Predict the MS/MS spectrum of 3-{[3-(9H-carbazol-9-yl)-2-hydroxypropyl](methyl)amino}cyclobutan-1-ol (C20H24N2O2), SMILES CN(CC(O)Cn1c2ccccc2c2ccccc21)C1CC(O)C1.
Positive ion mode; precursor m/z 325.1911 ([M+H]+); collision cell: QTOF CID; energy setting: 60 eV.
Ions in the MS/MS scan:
>30%: 152.063,180.081 | 5-30%: 151.055,153.070,167.074,204.081,205.088 | <5%: 127.055,178.066,179.074,191.074,206.096
Collision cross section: 172.1
